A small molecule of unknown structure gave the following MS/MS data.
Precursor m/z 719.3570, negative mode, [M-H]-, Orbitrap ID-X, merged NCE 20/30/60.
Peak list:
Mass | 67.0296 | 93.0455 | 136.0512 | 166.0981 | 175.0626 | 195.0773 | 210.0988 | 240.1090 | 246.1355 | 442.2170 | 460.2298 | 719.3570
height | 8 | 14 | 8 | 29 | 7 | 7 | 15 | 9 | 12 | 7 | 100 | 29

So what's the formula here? C30H48N12O9
Name: HSDVHK-NH2
Output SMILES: CC(C)C(NC(=O)C(CC(=O)O)NC(=O)C(CO)NC(=O)C(N)Cc1cnc[nH]1)C(=O)NC(Cc1cnc[nH]1)C(=O)NC(CCCCN)C(N)=O
